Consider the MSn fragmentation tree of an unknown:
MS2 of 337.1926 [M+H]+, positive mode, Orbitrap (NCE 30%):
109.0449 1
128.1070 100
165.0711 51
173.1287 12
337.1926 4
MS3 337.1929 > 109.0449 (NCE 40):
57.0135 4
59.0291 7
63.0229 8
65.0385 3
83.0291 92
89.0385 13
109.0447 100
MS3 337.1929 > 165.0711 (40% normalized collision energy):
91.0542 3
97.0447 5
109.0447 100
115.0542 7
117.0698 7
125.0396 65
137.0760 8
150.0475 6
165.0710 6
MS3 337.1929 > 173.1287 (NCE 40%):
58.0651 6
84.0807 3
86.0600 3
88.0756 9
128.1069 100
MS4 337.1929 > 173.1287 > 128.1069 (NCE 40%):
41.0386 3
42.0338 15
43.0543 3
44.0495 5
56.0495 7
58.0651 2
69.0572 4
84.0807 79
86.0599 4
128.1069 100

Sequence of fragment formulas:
C18H26FN2O3+ -(C11H20N2O3)-> C7H6F+
C18H26FN2O3+ -(C8H16N2O2)-> C10H10FO+
C18H26FN2O3+ -(C10H9FO)-> C8H17N2O2+ -(CH3NO)-> C7H14NO+
1. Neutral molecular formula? C18H25FN2O3
2. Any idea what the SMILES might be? c1(F)ccc2c(c1)OCCCC2NC(=O)C(C)(C)N1CCOCC1
